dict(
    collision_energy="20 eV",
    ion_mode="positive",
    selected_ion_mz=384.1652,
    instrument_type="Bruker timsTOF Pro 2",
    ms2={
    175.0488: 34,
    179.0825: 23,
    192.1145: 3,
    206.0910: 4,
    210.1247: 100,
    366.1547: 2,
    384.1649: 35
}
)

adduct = [M+H]+
formula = C17H20F3N5O2
fragments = 210.1247 C10H16N3O2+; 206.0910 C8H11F3N3+; 179.0825 C9H11N2O2+; 175.0488 C7H6F3N2+
smiles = CC1Cc2c(C(=O)N(C)CCc3nccc(C(F)(F)F)n3)n[nH]c2C(C)O1
